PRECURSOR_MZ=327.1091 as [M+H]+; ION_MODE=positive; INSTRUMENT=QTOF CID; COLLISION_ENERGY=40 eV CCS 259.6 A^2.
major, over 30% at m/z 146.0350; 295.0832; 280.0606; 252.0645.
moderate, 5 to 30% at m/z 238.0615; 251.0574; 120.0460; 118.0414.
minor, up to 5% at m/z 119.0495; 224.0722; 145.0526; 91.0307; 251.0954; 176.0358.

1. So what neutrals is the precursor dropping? CH4O (methanol) to 295.0832
2. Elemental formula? C16H14N4O4
3. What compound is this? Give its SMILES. COC(=O)c1cc(OC)ccc1NC(=O)c1cn2cccnc2n1
4. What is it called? methyl 2-{imidazo[1,2-a]pyrimidine-2-amido}-5-methoxybenzoate
